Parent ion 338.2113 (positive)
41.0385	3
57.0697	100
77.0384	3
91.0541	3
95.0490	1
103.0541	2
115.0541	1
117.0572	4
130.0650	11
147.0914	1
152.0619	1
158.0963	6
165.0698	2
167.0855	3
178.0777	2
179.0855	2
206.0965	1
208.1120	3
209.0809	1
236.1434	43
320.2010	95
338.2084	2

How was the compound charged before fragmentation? [M+H]+
Elemental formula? C22H27NO2
Putative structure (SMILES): CC(C)(C)C(=O)N1CCCC1C(O)(c1ccccc1)c1ccccc1
Instrument: Orbitrap ID-X, MSn scans merged into one pseudo-MS2
Collision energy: stepped or merged NCE 15/20/40/60
